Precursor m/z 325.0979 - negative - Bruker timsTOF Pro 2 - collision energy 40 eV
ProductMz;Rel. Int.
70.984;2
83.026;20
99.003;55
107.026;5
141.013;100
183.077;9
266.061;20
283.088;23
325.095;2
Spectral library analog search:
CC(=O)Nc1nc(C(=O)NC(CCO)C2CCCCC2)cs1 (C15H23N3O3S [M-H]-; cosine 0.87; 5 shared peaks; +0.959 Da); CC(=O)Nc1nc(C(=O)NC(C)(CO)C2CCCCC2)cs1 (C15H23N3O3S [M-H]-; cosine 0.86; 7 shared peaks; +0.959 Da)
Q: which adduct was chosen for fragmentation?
[M-H]-
What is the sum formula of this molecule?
C13H18N4O4S
Fragment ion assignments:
283.088 C11H15N4O3S-; 266.061 C11H12N3O3S-; 141.013 C5H5N2OS-; 99.003 C3H3N2S-; 83.026 C3H3N2O-
Annotation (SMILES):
CC(=O)Nc1nc(C(=O)NCC2(C(N)=O)CCOCC2)cs1
